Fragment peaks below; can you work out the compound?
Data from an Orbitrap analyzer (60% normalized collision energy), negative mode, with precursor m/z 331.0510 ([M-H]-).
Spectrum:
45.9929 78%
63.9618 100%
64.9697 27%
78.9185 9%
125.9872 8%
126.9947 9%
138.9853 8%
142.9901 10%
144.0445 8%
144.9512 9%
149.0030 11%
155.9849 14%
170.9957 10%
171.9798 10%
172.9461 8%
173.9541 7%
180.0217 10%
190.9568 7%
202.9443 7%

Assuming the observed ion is [M-H]-, M is 331.0510 + 1.0073 = 332.0583 Da.
Within 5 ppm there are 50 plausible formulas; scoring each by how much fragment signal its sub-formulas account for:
C11H16ClF3N2O2S +2.9 ppm, 85%
C10H19F2N2O2PS2 -3.3 ppm, 87%
C10H16F3N2O3PS +3.4 ppm, 91%
C9H13ClN8O2S +3.6 ppm, 94%
C13H17ClN2O4S -4.5 ppm, 98%
Final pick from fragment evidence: C13H17ClN2O4S, at -4.5 ppm, RDBE 6.
The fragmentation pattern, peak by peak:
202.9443 C6H2ClNO3S-, loss of C7H14NO
173.9541 C6H3ClO2S-, loss of C7H13N2O2
172.9461 C6H2ClO2S-, loss of C7H14N2O2
155.9849 C6H3ClNO2-, loss of C7H13NO2S
144.9512 C5H2ClOS-, loss of C8H14N2O3
138.9853 C6H3O2S-, loss of C7H13ClN2O2
64.9697 HO2S-, loss of C13H15ClN2O2
63.9618 O2S-, loss of C13H16ClN2O2
45.9929 NO2-, loss of C13H16ClNO2S
Candidate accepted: CC1CCC(NS(=O)(=O)c2ccc(Cl)c([N+](=O)[O-])c2)CC1, C13H17ClN2O4S.
